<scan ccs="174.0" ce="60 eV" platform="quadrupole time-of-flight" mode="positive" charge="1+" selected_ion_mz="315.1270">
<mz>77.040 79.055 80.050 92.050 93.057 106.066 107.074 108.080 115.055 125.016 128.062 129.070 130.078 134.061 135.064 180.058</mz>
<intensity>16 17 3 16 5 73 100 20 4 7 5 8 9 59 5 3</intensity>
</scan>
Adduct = [M+H]+
Neutral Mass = 314.1186
Formula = C18H19ClN2O
Precursor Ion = C18H20ClN2O+
Smiles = Cc1ccc(CC(=O)N2CCCC2c2ccc(Cl)cc2)cn1
